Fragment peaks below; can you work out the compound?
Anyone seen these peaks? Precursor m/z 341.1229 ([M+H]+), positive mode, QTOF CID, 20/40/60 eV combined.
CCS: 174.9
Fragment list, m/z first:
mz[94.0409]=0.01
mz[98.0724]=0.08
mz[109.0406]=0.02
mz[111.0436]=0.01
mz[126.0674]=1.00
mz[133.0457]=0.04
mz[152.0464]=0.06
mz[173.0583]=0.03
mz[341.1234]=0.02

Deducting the [M+H]+ adduct from the precursor gives 341.1229 - 1.0073 = 340.1156 Da.
77 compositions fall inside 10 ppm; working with C15H15F3N4O2 (+2.7 ppm; RDBE 9).
Explained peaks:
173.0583 C9H8F3+, loss of C6H8N4O2
152.0464 C6H6N3O2+, loss of C9H10F3N
98.0724 C4H8N3+, loss of C11H8F3NO2
Q: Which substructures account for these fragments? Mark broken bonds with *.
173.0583 *Cc1ccccc1CC(F)(F)F
152.0464 *C(=O)Nc1nccn(C)c1=O
Solution: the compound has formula C15H15F3N4O2 and SMILES Cn1ccnc(NC(=O)NCc2ccccc2CC(F)(F)F)c1=O.
